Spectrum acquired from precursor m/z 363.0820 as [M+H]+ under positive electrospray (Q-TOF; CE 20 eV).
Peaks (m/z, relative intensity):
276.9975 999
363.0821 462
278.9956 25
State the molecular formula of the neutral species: C16H19BrN4O
Functional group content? amide; primary amine; benzene ring; pyrrolidine; pyrazole; aryl bromide
Structure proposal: Cc1nn(-c2ccc(C(=O)N3CCC(N)C3)cc2)c(C)c1Br
